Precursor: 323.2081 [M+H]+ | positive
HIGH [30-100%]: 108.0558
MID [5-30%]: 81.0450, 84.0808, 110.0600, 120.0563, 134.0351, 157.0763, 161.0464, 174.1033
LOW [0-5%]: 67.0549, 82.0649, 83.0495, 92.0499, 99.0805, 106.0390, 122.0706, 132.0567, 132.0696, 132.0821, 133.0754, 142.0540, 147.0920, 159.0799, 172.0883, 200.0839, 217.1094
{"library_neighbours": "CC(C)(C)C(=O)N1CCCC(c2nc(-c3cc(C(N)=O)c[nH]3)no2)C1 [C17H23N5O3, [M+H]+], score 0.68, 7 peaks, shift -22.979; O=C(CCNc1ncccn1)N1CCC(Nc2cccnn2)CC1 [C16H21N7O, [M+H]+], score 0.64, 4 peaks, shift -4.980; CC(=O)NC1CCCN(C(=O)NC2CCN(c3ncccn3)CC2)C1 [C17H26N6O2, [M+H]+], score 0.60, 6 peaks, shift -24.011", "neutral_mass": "322.2005", "formula": "C16H26N4O3", "groups": "alcohol, methoxy, nitrile, urea", "smiles": "COCCC(C)(O)CNC(=O)Nc1cc(C#N)cn1C(C)(C)C", "instrument": "Bruker timsTOF Pro 2", "collision_energy": "40 eV", "ccs": "184.4"}
